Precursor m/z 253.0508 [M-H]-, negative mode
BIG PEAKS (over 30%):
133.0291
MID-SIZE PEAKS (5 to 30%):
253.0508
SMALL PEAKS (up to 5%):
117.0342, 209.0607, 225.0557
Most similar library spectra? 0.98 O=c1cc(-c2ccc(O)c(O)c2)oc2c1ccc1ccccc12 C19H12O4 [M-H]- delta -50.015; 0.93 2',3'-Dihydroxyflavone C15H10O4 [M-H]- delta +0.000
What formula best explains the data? C15H10O4
For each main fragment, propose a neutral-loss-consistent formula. 225.0557 C14H9O3-, 209.0607 C14H9O2-, 117.0342 C8H5O-
Based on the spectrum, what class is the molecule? Phenylpropanoids and polyketides > Flavonoids
Name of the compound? 3',4'-Dihydroxyflavone
What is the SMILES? O=c1cc(-c2ccc(O)c(O)c2)oc2ccccc12
Which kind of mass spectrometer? Orbitrap ID-X
Collision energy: NCE 45
